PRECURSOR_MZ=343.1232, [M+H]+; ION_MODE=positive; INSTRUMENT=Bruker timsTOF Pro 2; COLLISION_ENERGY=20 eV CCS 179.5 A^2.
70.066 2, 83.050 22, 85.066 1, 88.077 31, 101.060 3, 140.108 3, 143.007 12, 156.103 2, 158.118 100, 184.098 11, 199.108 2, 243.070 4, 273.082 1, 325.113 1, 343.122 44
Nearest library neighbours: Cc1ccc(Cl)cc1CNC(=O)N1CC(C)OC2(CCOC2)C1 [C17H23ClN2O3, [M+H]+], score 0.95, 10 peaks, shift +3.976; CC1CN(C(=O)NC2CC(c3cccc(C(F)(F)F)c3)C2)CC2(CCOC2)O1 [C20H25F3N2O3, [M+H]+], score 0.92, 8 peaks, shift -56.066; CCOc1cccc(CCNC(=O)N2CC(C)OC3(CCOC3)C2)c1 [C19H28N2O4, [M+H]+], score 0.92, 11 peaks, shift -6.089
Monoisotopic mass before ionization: 342.1146
Empirical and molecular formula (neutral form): C16H20ClFN2O3
How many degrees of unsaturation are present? 7
What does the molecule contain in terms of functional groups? urea; benzene ring; morpholine; aryl fluoride; aryl chloride
Structure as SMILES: CC1CN(C(=O)NCc2ccc(Cl)cc2F)CC2(CCOC2)O1
